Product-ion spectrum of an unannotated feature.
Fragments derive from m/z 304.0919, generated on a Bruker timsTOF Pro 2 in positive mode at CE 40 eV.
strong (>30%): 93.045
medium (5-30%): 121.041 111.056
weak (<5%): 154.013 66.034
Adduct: [M+H]+
Precursor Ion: C15H15FN3OS+
Formula: C15H14FN3OS
Rdbe: 10
Smiles: Cc1cnc(C(=O)N2CCCSc3ccc(F)cc32)cn1
